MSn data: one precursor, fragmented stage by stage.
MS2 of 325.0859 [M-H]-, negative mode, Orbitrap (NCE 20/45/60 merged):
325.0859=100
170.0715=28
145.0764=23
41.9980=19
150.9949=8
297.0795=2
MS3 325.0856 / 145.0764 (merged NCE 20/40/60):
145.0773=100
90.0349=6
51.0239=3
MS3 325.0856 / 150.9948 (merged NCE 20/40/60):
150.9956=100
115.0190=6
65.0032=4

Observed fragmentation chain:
C17H14ClN4O-, minus C8H5ClN2O gives C9H9N2-
formula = C17H15ClN4O
smiles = Cc1ccc2nc(C)c(C(=O)NN=Cc3cccc(Cl)c3)n2c1
